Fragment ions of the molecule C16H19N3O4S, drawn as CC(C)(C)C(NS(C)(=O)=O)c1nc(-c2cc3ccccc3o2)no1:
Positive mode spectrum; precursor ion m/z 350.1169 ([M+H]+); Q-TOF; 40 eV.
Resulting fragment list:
strong (>30%): 215.0692 164.0744 86.0964 84.0808
medium (5-30%): 159.0554 158.0483 132.0444 118.0415 108.0113 96.0113 69.0697
weak (<5%): 166.0707 81.0004 78.9846
Ion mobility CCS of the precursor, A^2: 180.3
